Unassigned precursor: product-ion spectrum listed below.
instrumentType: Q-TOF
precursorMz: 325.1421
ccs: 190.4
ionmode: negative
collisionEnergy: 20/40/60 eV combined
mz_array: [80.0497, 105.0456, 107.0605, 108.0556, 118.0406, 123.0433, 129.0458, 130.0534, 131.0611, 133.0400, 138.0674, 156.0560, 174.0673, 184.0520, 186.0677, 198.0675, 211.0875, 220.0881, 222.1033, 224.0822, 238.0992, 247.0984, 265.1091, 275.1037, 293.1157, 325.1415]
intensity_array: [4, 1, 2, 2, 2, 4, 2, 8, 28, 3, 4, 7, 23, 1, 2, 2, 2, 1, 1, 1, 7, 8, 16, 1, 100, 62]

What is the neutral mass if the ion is [M-H]-? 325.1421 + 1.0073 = 326.1494 Da.
Tolerance 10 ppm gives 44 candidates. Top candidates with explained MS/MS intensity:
C8H20ClFN10O -0.1 ppm, 74%
C16H18N6O2 +0.8 ppm, 90%
C8H19F5N6O2 +1.3 ppm, 68%
C13H19FN6O3 -2.7 ppm, 82%
Taking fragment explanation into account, C16H18N6O2 ranks highest (+0.8 ppm; RDBE 11).
Product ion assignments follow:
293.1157 C15H13N6O-, loss of methanol (CH4O)
174.0673 C9H8N3O-, loss of C7H9N3O
156.0560 C9H6N3-, loss of C7H11N3O2
131.0611 C8H7N2-, loss of C8H10N4O2
130.0534 C8H6N2-, loss of C8H11N4O2
Fragments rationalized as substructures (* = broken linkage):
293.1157 *C1CN(C(=O)c2cc(C)cc3c[nH]nc23)CC1c1c[nH]nn1
174.0673 *N(*)C(=O)c1cc(C)cc2c[nH]nc12
131.0611 *c1cc(C)cc2c[nH]nc12
130.0534 *c1cc(C)cc2c[nH]nc12
All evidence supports C16H18N6O2 with the connectivity COC1CN(C(=O)c2cc(C)cc3c[nH]nc23)CC1c1c[nH]nn1.
